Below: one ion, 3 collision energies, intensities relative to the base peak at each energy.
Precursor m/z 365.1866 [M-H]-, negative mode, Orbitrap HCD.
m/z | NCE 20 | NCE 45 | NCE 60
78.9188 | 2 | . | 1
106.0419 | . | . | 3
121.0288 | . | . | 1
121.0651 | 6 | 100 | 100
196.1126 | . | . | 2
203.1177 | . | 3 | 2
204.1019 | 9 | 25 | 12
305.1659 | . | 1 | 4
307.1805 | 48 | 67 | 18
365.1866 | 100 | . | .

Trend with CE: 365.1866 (C22H25N2O3-) dominant early, 121.0651 (C8H9O-) dominant late.
1. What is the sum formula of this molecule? C22H26N2O3
2. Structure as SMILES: C(=O)(c1cccc(NC(=O)COc2cccc(CC)c2)c1)N1CCCCC1
